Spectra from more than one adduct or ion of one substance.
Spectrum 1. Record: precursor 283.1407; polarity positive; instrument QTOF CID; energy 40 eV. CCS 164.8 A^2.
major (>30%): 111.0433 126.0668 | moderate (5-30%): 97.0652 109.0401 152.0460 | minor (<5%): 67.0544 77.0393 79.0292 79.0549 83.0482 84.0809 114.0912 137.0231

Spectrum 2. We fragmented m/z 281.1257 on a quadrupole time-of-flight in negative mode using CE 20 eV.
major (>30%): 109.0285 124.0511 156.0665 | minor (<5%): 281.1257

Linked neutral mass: 282.1334 from 283.1407 as [M+H]+; 282.1330 from 281.1257 as [M-H]-
FORMULA: C12H18N4O4
FRAGMENTS: from the [M+H]+ precursor, 152.0460 C6H6N3O2+; 126.0668 C5H8N3O+; 111.0433 C6H7O2+; 109.0401 C5H5N2O+; 97.0652 C6H9O+
SMILES: COc1cncnc1NC(=O)NCC1(O)CCOCC1
